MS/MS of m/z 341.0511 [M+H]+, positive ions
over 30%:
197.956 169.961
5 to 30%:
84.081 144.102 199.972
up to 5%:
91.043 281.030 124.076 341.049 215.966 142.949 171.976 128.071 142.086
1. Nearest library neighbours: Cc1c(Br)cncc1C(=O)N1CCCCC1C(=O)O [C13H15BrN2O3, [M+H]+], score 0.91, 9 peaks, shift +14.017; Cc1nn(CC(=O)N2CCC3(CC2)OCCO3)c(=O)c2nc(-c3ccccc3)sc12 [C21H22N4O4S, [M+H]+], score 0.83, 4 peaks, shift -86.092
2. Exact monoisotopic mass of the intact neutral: 340.0423
3. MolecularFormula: C14H17BrN2O3
4. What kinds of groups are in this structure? carboxylic acid, amide, pyridine, piperidine, aryl bromide
5. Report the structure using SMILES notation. Cc1c(Br)cncc1C(=O)N1CCCCC1CC(=O)O
6. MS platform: Bruker timsTOF Pro 2
7. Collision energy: 40 eV
